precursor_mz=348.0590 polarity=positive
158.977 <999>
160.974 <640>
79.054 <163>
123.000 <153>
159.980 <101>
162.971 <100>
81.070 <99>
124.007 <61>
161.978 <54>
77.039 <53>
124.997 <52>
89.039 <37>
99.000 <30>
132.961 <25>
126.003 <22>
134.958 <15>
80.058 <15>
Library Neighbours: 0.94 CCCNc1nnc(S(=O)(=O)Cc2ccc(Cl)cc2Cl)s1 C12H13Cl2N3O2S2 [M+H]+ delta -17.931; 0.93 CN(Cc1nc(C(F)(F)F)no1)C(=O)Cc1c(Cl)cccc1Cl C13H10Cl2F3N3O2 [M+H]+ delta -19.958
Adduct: [M+H]+
Formula: C15H19Cl2NO2S
Smiles: O=C(CSCc1ccc(Cl)cc1Cl)NC1(CCO)CCC1
Instrument: Bruker timsTOF Pro 2
Collision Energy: 60 eV
Ccs: 169.6
